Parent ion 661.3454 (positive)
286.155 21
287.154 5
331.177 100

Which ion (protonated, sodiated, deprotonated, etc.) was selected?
[2M+H]+
Monoisotopic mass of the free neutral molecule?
330.1692
Best-fit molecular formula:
C17H22N4O3
Top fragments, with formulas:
331.177 C17H23N4O3+, 286.155 C16H20N3O2+
Translate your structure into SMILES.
c1(CN2CCCC2C(N)=O)cccc(NC(=O)C2CCC(=O)N2)c1
Instrument:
Bruker timsTOF Pro 2
Which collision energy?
40 eV
CCS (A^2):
235.5
